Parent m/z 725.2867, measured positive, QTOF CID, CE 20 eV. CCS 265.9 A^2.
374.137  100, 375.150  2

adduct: [2M+Na]+
neutral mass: 351.1471
formula: C21H21NO4
precursor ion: C42H42N2NaO8+
